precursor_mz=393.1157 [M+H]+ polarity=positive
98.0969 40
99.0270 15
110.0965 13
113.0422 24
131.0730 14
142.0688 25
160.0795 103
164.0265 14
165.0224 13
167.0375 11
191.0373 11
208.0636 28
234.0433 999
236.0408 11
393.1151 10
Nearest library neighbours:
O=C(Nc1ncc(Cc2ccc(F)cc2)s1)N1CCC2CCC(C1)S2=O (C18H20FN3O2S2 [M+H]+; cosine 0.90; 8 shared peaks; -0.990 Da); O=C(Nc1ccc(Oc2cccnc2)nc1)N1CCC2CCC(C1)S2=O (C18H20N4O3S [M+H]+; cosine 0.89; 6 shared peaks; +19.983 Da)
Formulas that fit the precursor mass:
C16H15ClF2N8 (+2.0 ppm), C18H21ClN4O2S (+2.7 ppm), C10H26Cl2N8S2 (-3.7 ppm), C18H20F4O3S (+3.8 ppm), C12H17F5N4O5 (-8.9 ppm); 171 CHNOPSFCl formulas within 10 ppm
From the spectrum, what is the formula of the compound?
C18H21ClN4O2S
What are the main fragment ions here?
234.0433 C11H9ClN3O+; 160.0795 C7H14NOS+
Structural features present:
urea, benzene ring, pyrazole, aryl chloride
Compound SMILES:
Cc1cc(NC(=O)N2CCC3CCC(C2)S3=O)nn1-c1cccc(Cl)c1
MS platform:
Bruker timsTOF Pro 2
Collision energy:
40 eV
CCS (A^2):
200.3
